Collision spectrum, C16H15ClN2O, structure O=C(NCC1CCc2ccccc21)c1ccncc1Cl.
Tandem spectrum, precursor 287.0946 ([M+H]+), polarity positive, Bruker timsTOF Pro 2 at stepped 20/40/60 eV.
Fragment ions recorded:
30-100%: 113.0033; 114.0110; 287.0951
5-30%: 78.0340; 91.0547; 115.0549; 117.0702; 128.0621; 129.0702; 131.0861; 140.9982; 157.0167
0-5%: 129.0220
Collision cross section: 169.1
